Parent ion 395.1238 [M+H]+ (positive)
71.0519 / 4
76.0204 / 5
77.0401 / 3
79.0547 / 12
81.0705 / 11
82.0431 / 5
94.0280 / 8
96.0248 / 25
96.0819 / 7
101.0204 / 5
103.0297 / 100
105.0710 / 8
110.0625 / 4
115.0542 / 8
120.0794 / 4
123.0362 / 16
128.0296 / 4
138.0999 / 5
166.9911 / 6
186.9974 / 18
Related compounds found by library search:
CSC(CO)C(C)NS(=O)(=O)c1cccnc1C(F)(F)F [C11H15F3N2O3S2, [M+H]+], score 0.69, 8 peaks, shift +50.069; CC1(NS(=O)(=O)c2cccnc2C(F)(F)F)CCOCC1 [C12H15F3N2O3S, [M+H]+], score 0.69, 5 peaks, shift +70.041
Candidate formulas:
C30H15F (+1.9 ppm), C16H21F3N2O4S (-2.3 ppm), C12H23ClF3N4O3P (+4.3 ppm), C10H19F4N6O4P (+6.0 ppm), C18H28ClFO2S2 (-9.7 ppm); 179 CHNOPSFCl formulas within 10 ppm
Chemical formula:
C16H21F3N2O4S
Give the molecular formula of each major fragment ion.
186.9974 C6H4FN2O2S+, 81.0705 C6H9+, 79.0547 C6H7+
Number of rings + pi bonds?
6
Known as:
N-{[1-(hydroxymethyl)cyclobutyl](oxolan-2-yl)methyl}-2-(trifluoromethyl)pyridine-3-sulfonamide
Propose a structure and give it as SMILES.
O=S(=O)(NC(C1CCCO1)C1(CO)CCC1)c1cccnc1C(F)(F)F
Instrument:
Bruker timsTOF Pro 2
Which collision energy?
60 eV
CCS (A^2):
266.4
